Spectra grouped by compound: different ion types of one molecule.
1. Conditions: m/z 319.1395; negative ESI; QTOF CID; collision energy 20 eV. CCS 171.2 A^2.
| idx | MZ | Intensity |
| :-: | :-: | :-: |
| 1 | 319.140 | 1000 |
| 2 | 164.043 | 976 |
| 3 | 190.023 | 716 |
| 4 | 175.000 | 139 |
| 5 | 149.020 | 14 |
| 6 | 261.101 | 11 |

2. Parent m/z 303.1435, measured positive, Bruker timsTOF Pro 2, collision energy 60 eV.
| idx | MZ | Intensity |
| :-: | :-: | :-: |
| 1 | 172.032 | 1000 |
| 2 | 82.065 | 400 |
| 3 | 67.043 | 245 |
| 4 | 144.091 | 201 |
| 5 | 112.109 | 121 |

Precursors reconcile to 320.1468 from 319.1395 as [M-H]-, 320.1468 from 303.1435 as [M+H-H2O]+.
- Top-ranked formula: C13H19F3N4O2
- Key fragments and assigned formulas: from the [M-H]- precursor, 190.023 C6H3F3N3O-; 164.043 C5H5F3N3-
- Structure, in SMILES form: Cn1cc(NC(=O)N(CC(C)(C)O)C2CC2)c(C(F)(F)F)n1
